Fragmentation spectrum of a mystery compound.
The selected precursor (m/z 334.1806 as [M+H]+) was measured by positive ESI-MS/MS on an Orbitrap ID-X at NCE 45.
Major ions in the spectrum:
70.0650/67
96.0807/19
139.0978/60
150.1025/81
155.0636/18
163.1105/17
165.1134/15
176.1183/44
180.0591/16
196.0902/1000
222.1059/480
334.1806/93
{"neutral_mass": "333.1736", "precursor_ion": "C15H24N7S+", "fragments": "222.1059 C11H16N3S+, 196.0902 C9H14N3S+, 150.1025 C8H12N3+, 139.0978 C6H11N4+, 70.0650 C4H8N+", "formula": "C15H23N7S", "smiles": "CCc1cc(N2CCN(CCn3nccn3)CC2)nc(SC)n1"}
